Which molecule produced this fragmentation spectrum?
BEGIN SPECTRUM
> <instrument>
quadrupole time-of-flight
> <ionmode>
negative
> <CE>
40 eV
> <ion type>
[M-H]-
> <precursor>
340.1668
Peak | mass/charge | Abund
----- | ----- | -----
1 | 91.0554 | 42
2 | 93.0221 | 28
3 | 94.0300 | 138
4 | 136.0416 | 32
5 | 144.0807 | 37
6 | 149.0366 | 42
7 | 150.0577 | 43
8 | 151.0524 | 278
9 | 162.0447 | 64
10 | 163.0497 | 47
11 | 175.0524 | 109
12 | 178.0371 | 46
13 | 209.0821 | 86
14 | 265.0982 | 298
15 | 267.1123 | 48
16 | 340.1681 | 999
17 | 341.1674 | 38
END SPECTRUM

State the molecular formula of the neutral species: C19H23N3O3
Q: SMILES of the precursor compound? CN(CC1OCCN(C)C1c1ccccc1)C(=O)c1cc[nH]c(=O)c1
